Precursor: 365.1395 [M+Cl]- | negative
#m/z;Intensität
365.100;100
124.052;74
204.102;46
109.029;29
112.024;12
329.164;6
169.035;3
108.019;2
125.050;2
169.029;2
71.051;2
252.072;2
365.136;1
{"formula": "C17H22N4O3", "neutral_losses": "ClH (hydrogen chloride) to 329.164", "groups": "alcohol, methoxy, urea, benzene ring, pyrimidine", "smiles": "COc1cc(NC(=O)NC(c2ccccc2)C(C)(C)CO)ncn1", "name": "1-(3-hydroxy-2,2-dimethyl-1-phenylpropyl)-3-(6-methoxypyrimidin-4-yl)urea", "instrument": "Bruker timsTOF Pro 2", "collision_energy": "stepped 20/40/60 eV", "ccs": "193.0"}
